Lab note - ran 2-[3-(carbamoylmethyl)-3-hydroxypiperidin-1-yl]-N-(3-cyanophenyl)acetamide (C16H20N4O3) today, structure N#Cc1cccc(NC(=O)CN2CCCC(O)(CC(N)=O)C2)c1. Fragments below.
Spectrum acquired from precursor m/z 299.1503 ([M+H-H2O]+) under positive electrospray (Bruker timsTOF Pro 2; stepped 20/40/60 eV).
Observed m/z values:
Tall (> 30 %): 254.130 [C15H16N3O+], 95.061 [C5H7N2+]. Medium (5–30 %): 282.125 [C16H16N3O2+], 144.081, 132.081, 130.066. Short (≤ 5 %): 299.151 [C16H19N4O2+], 117.065 [C4H9N2O2+].
CCS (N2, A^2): 165.1
